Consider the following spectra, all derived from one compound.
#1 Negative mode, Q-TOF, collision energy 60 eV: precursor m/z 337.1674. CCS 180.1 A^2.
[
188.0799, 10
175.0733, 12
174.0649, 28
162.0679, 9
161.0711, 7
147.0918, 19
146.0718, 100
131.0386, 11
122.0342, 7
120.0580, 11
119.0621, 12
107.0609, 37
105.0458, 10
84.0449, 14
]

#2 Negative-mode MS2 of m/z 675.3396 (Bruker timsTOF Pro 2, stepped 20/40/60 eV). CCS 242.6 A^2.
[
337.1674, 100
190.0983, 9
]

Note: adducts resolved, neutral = 338.1747 from 337.1674 as [M-H]-; 338.1734 from 675.3396 as [2M-H]-.
Which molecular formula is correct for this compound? C19H22N4O2. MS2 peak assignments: from the [M-H]- precursor, 188.0799 C10H10N3O-; 174.0649 C9H8N3O-; 146.0718 C8H8N3-; 120.0580 C6H6N3-; 84.0449 C4H6NO-. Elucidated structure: c1(C(C)NC(=O)CCc2c(C)nc3cc(O)nn3c2C)ccccc1.
